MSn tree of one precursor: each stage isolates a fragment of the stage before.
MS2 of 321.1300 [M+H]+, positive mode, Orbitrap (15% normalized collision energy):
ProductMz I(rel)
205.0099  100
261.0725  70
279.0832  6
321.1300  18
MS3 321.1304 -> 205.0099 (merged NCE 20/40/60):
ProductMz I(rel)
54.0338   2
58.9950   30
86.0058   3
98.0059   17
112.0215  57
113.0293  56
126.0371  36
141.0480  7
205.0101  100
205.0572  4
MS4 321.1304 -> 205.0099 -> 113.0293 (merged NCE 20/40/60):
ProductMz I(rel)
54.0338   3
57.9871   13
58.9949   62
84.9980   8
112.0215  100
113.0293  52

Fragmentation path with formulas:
C13H25N2O3S2+ -(C7H16O)-> C6H9N2O2S2+ -(CH2NO2S)-> C5H7NS+
FORMULA	C13H24N2O3S2
SMILES	CC(C)OC(C)(C)CS(=O)(=O)NCC(C)c1nccs1
